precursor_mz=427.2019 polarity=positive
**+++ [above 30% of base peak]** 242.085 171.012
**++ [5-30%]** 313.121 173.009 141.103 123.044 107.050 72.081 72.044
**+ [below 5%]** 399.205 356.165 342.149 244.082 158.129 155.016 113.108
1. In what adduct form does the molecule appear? [M+H]+
2. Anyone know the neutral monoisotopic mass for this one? 426.1937
3. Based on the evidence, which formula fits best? C19H30N4O5S
4. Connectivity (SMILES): COc1ccc(S(=O)(=O)NC(C(=O)NCCN2CCN(C)C(=O)C2)C(C)C)cc1
5. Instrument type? Bruker timsTOF Pro 2
6. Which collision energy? 40 eV
7. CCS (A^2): 200.0
